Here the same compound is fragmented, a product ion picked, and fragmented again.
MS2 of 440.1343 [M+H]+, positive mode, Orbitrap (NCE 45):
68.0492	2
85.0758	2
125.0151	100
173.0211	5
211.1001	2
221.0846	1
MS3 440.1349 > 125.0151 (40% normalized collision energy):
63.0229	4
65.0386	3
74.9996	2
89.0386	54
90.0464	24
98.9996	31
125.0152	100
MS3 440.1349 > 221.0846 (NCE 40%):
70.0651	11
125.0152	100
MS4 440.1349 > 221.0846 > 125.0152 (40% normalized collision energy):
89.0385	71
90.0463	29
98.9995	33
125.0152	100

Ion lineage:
C21H22ClF3N3O2+ -(C14H16F3N3O2)-> C7H6Cl+
- Elemental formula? C21H21ClF3N3O2
- Any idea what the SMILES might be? O=C(CNC(=O)c1cccc(C(F)(F)F)c1)NC1CCN(Cc2ccc(Cl)cc2)C1
- Name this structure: CCR2 antagonist 4
